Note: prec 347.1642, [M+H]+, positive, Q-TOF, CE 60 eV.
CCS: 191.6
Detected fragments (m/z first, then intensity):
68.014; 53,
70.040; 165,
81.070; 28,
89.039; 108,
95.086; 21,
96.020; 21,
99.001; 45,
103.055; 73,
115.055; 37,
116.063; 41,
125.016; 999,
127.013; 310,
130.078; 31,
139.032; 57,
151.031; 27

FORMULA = C18H23ClN4O
NAME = N-[(3-chlorophenyl)(cyclohexyl)methyl]-1-ethyl-1H-1,2,3-triazole-5-carboxamide
SMILES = CCn1nncc1C(=O)NC(c1cccc(Cl)c1)C1CCCCC1
